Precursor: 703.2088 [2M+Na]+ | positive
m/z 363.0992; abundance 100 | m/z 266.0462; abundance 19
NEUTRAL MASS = 340.1093
FORMULA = C15H20N2O5S
SMILES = CNS(=O)(=O)c1ccc(CCC(=O)N2CCCC2C(=O)O)cc1
NAME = (2R)-1-{3-[4-(methylsulfamoyl)phenyl]propanoyl}pyrrolidine-2-carboxylic acid
INSTRUMENT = Bruker timsTOF Pro 2
COLLISION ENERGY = 60 eV
CCS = 235.8
